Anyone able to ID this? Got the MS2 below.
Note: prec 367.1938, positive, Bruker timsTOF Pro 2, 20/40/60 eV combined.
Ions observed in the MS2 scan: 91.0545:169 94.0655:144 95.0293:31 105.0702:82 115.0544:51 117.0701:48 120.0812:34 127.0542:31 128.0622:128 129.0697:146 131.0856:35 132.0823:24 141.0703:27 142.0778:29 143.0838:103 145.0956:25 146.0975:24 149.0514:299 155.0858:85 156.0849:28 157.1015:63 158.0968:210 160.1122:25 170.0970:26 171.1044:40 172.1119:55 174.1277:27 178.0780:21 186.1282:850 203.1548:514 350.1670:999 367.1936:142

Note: [M+H]+ assumed; M = 367.1938 - 1.0073 = 366.1865 Da.
formula_candidates=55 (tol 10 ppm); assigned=C21H23FN4O; error=+2.6 ppm; rdbe=12
Proposed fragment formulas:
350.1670 C21H21FN3O+, loss of ammonia (H3N)
203.1548 C13H19N2+, loss of C8H5FN2O
186.1282 C13H16N+, loss of C8H8FN3O
158.0968 C11H12N+, loss of C10H12FN3O
149.0514 C8H6FN2+, loss of C13H18N2O
129.0697 C10H9+, loss of C11H15FN4O
91.0545 C7H7+, loss of C14H17FN4O
Matched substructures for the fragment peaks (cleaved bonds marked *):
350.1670 *CC1(c2ccccc2)CCN(Cc2nc(-c3ccc(F)cc3)no2)CC1
203.1548 *CN1CCC(CN)(c2ccccc2)CC1
186.1282 *CN1CCC(C*)(c2ccccc2)CC1
158.0968 *N1CCC(*)(c2ccccc2)CC1
With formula C21H23FN4O, the structure that explains the spectrum is NCC1(c2ccccc2)CCN(Cc2nc(-c3ccc(F)cc3)no2)CC1.
